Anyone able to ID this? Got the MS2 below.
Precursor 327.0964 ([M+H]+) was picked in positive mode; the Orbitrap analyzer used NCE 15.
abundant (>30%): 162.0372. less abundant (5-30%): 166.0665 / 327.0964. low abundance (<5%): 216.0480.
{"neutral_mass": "326.0889", "formula": "C18H15FN2OS", "name": "N-(4-fluorophenyl)-3-(2-quinolinylsulfanyl)propanamide", "smiles": "n1c(SCCC(=O)Nc2ccc(F)cc2)ccc2ccccc12"}
